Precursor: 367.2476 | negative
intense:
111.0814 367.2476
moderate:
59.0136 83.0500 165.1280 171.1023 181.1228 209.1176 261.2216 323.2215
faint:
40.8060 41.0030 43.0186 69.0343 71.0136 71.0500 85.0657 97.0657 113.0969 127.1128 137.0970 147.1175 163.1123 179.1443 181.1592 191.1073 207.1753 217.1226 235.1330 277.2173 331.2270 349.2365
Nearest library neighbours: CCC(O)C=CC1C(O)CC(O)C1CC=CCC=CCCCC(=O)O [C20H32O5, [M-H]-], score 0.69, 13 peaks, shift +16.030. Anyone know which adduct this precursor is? [M-H]-. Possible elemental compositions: C19H38F2O2S (-3.2 ppm), C15H29FN10 (-3.2 ppm), C21H36O5 (-3.8 ppm), C15H34F2N6S (+4.1 ppm); 12 CHNOPSFCl formulas within 5 ppm. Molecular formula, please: C21H36O5. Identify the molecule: Carboprost. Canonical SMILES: CCCCCC(C)(O)C=CC1C(O)CC(O)C1CC=CCCCC(=O)O. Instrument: Orbitrap ID-X, MSn scans merged into one pseudo-MS2. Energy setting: merged NCE 20/40/45/60.
